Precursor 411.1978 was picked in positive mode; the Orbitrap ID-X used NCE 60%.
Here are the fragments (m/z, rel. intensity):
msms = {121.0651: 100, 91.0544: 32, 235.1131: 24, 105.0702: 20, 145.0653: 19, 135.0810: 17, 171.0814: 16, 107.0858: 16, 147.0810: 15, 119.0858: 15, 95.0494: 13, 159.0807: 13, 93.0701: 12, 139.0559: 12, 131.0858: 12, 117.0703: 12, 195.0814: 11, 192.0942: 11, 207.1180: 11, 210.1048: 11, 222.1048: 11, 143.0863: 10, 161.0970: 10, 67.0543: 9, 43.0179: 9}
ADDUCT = [M+H]+
NEUTRAL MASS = 410.1905
FORMULA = C22H28F2O5
GROUPS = ketone, alcohol, steroid-type tetracycle
SMILES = CC1CC2C3CC(F)C4=CC(=O)C=CC4(C)C3(F)C(O)CC2(C)C1(O)C(=O)CO
